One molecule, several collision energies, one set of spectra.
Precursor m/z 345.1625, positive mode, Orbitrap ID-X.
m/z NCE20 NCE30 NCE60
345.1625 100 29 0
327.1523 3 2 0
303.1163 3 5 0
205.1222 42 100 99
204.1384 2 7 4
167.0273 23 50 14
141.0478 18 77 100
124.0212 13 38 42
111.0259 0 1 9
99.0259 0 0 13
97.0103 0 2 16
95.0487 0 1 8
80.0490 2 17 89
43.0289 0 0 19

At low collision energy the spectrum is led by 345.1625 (C19H25N2O2S+); at high energy, 141.0478 (C6H9N2S+) takes over.
Q: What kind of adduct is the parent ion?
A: [M+H]+
Q: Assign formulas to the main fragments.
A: 205.1222 C13H17O2+, 167.0273 C7H7N2OS+, 141.0478 C6H9N2S+, 124.0212 C6H6NS+, 99.0259 C5H7S+, 97.0103 C5H5S+, 43.0289 CH3N2+
Q: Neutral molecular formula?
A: C19H24N2O2S
Q: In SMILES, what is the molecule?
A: Cc1ccsc1C=NNC(=O)c1cc(C(C)C)cc(C(C)C)c1O
